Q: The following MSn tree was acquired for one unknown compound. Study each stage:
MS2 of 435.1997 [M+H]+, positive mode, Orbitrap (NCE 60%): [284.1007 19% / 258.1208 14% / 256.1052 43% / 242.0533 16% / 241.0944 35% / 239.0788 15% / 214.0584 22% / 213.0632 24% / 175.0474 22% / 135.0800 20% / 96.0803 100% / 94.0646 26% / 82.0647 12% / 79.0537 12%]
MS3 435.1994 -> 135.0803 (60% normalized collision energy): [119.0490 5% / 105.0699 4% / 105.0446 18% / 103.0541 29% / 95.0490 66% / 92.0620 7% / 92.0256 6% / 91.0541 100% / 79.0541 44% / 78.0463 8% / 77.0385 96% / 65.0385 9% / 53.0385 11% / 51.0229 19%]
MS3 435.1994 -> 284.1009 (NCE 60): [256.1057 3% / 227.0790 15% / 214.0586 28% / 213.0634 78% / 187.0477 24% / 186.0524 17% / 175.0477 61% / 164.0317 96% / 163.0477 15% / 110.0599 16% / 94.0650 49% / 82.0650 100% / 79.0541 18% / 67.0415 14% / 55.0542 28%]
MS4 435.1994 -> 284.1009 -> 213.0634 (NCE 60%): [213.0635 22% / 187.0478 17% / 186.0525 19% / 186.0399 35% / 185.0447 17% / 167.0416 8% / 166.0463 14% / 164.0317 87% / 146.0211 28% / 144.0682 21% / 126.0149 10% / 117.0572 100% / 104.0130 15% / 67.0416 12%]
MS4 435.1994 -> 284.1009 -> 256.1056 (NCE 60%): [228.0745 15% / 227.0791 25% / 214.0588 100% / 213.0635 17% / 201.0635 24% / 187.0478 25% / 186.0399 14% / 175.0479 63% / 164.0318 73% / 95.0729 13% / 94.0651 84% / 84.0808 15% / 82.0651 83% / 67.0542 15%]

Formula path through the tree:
C22H26F3N4O2+ -(C13H15F3N4O)-> C9H11O+
C22H26F3N4O2+ -(C9H13NO)-> C13H13F3N3O+ -(C3H5NO)-> C10H8F3N2+
C22H26F3N4O2+ -(C9H13NO)-> C13H13F3N3O+ -(CO)-> C12H13F3N3+
Q: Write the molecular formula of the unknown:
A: C22H25F3N4O2
Q: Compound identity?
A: N-[2-(4-methoxyphenyl)ethyl]-5-[5-(trifluoromethyl)pyridin-2-yl]-octahydropyrrolo[3,4-b]pyrrole-1-carboxamide
Q: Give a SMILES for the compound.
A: COc1ccc(CCNC(=O)N2CCC3CN(c4ccc(C(F)(F)F)cn4)CC32)cc1
